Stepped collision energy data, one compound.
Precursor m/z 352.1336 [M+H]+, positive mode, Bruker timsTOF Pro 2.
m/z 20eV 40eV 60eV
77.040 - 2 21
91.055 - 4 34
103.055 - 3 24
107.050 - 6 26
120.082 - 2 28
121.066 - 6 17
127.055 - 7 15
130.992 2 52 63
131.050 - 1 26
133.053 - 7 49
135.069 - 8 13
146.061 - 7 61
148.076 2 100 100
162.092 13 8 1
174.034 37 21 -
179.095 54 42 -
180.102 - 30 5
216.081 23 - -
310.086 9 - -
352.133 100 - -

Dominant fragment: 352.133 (C16H22N3O4S+) at low energy, 148.076 (C9H10NO+) at high energy.
{"formula": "C16H21N3O4S", "smiles": "CC(C)n1cc(S(=O)(=O)N2CCOC(c3cccc(O)c3)C2)cn1"}
